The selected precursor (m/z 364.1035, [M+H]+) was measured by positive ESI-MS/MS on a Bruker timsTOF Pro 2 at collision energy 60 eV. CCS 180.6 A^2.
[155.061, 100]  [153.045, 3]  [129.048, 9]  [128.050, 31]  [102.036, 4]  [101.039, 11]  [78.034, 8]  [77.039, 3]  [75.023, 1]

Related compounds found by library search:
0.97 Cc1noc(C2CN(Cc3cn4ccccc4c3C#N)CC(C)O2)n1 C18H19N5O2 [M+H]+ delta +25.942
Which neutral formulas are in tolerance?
C10H23ClFN5O2S2 (-1.0 ppm), C19H14FN5S (+2.3 ppm), C12H24Cl2FN3O2S (+3.3 ppm), C12H19Cl2N7O2 (-4.1 ppm); 105 CHNOPSFCl formulas within 10 ppm
State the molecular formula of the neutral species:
C19H14FN5S
Major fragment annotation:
155.061 C10H7N2+; 153.045 C10H5N2+; 128.050 C9H6N+; 101.039 C8H5+; 77.039 C6H5+
Which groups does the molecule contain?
nitrile, thioether, benzene ring, pyridine, aryl fluoride
Structure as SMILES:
Cn1c(SCc2cn3ccccc3c2C#N)nnc1-c1ccccc1F
Known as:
2-({[5-(2-fluorophenyl)-4-methyl-4H-1,2,4-triazol-3-yl]sulfanyl}methyl)indolizine-1-carbonitrile
